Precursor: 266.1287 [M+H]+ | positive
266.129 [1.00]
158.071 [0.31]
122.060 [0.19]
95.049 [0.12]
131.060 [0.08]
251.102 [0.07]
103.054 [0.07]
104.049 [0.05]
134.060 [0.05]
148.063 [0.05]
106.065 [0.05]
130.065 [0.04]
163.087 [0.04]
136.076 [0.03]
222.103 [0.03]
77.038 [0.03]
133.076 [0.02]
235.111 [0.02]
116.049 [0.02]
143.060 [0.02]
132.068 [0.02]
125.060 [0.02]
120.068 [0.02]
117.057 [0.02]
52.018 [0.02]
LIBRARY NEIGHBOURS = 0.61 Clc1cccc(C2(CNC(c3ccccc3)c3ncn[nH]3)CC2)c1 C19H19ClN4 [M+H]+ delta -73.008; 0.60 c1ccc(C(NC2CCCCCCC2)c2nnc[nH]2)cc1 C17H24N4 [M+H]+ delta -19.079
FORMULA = C16H15N3O
PRECURSOR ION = C16H16N3O+
GROUPS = methoxy; aniline nitrogen; benzene ring; pyrazole
SMILES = COc1ccc(Nc2ccn(-c3ccccc3)n2)cc1
INSTRUMENT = Orbitrap ID-X
COLLISION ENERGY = merged NCE 20/45/60
